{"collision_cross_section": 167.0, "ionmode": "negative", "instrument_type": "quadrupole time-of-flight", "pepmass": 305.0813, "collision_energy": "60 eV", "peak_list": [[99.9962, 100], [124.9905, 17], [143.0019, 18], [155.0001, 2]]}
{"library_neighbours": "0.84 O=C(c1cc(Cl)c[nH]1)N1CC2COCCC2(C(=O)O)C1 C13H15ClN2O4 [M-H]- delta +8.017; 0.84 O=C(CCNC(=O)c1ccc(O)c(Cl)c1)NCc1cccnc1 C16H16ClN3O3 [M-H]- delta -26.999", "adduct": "[M-H]-", "formula": "C14H15ClN4O2", "precursor_ion": "C14H14ClN4O2-", "smiles": "O=C(CCNC(=O)c1cc(Cl)c[nH]1)NCc1ccccn1"}
